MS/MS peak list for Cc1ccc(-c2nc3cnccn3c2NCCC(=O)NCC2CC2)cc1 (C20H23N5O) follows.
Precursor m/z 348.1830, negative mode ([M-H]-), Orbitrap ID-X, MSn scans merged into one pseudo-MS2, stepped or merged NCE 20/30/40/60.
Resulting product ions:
ions <- data.frame(x = c(112.077, 223.098, 66.035, 348.182, 58.030, 41.998, 235.099, 68.050),
  ab = c(100, 25, 22, 21, 12, 6, 4, 3))
